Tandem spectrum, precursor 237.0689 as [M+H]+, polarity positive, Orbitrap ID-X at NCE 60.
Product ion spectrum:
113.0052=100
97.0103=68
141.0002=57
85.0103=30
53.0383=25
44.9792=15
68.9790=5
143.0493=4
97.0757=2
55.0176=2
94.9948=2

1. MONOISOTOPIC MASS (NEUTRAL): 236.0619
2. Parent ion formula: C11H13N2O2S+
3. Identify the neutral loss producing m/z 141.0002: C5H8N2
4. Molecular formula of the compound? C11H12N2O2S
5. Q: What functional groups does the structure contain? carboxylic acid, thiophene, pyrazole
6. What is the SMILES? Cc1cc(C)n(Cc2ccc(C(=O)O)s2)n1
